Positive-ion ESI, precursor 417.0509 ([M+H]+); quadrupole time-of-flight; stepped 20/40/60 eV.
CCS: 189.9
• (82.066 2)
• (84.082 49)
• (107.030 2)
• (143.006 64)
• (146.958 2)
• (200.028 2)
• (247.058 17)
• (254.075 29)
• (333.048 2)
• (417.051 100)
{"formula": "C17H18ClFN2O3S2", "fragments": "254.075 C13H14ClFNO+; 143.006 C7H5ClF+; 84.082 C5H10N+", "name": "N-{1-[2-(2-chloro-6-fluorophenyl)acetyl]piperidin-4-yl}thiophene-2-sulfonamide", "smiles": "c1(Cl)cccc(F)c1CC(=O)N1CCC(NS(=O)(=O)c2cccs2)CC1"}
